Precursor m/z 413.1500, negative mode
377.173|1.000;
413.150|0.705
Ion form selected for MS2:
[M+Cl]-
Candidate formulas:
C22H25F3O2 (-0.2 ppm), C20H22N6O2 (+0.5 ppm), C17H28F6S (-2.6 ppm), C19H32ClFO2S (+2.8 ppm); 40 CHNOPSFCl formulas within 5 ppm
Give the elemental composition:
C20H22N6O2
MS2 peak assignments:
377.173 C20H21N6O2-
Structure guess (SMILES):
COC1CC(CNC(=O)c2cnc3cnccc3c2)N(c2cc(C)ncn2)C1
Instrument:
Orbitrap ID-X
Which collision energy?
15% (normalized)
